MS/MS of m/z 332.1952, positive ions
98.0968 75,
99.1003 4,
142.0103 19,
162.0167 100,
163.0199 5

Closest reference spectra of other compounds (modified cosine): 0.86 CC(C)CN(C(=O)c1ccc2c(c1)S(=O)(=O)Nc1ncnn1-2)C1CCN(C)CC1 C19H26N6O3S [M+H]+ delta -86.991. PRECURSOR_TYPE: [M+H]+. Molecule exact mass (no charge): 331.1871. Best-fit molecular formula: C16H24F3N3O. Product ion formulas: 162.0167 C6H3F3NO+; 142.0103 C6H2F2NO+; 98.0968 C6H12N+. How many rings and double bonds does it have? 5. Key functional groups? amide, tertiary amine, piperidine, trifluoromethyl. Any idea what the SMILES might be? CC(C)N(C)CC1CCN(C(=O)c2c[nH]c(C(F)(F)F)c2)CC1. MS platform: Bruker timsTOF Pro 2. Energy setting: 40 eV. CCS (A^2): 175.7.
